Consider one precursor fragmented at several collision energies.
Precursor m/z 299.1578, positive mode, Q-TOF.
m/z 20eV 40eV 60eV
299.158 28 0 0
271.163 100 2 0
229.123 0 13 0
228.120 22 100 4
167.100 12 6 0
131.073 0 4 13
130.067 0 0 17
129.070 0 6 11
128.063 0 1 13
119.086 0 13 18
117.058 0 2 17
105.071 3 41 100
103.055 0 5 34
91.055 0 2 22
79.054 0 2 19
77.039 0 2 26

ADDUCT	[M+H]+
FRAGMENTS	271.163 C14H21F2N2O+, 228.120 C12H16F2NO+, 167.100 C6H13F2N2O+, 131.073 C9H9N+, 130.067 C6H9FNO+, 129.070 C10H9+, 128.063 C10H8+, 117.058 C5H8FNO+
FORMULA	C15H20F2N2O2
SMILES	Cc1ccccc1C1C(=O)NCCN1CCOCC(F)F
